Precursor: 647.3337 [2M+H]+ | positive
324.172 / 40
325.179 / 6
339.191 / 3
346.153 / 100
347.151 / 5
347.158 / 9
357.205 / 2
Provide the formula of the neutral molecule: C19H21N3O2. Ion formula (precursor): C38H43N6O4+. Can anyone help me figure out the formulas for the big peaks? 324.172 C19H22N3O2+. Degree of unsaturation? 11. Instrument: Bruker timsTOF Pro 2. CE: 40 eV. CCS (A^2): 252.6.
